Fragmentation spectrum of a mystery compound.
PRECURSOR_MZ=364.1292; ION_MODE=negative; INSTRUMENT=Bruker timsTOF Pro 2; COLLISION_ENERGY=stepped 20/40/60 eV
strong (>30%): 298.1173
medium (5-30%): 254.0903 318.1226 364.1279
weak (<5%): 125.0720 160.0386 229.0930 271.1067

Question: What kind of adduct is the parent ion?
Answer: [M+HCOO]-
Question: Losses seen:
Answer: CH2O2 (formic acid from the adduct) to 318.1226
Question: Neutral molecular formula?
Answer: C14H17F4N3O
Question: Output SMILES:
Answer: C1(NC(=O)NCCF)CCN(c2ccccc2C(F)(F)F)C1
